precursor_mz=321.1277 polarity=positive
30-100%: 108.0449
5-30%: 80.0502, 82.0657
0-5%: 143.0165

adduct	[M+H]+
formula	C16H20N2O3S
precursor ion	C16H21N2O3S+
smiles	C(CC)(CS(=O)(=O)c1ccccc1)NC(=O)c1cccn1C
instrument	Bruker timsTOF Pro 2
collision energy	20/40/60 eV combined
ccs	173.3
